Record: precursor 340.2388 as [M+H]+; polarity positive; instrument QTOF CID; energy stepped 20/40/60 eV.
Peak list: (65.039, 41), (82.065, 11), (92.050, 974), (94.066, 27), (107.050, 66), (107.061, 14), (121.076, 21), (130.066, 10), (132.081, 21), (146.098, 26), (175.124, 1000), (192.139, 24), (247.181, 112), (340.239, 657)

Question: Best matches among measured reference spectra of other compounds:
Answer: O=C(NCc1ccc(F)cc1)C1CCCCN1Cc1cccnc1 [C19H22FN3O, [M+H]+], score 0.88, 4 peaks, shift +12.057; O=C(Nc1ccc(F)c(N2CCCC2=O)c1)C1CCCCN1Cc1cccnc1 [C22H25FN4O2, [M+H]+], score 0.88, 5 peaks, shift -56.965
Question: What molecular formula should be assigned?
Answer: C21H29N3O
Question: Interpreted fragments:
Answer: 247.181 C15H23N2O+, 175.124 C11H15N2+, 92.050 C6H6N+
Question: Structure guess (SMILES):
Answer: CC(CCc1ccc(O)cc1)NC1CCN(Cc2cccnc2)CC1
